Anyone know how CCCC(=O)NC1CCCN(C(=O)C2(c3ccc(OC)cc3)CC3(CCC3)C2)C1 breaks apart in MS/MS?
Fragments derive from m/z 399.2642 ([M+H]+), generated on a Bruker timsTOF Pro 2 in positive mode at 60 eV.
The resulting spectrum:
(91.0550 : 28) "C7H7+"
(121.0651 : 100) "C8H9O+"
(127.0548 : 20) "C10H7+"
(128.0625 : 16) "C10H8+"
(129.0702 : 25) "C10H9+"
(133.0654 : 34) "C9H9O+"
(144.0578 : 56) "C10H8O+"
(147.0810 : 18) "C10H11O+"
(158.0731 : 42) "C11H10O+"
(159.0808 : 74) "C11H11O+"
(160.0881 : 26) "C11H12O+"
(173.0968 : 25) "C12H13O+"
Ion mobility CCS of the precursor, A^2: 196.7
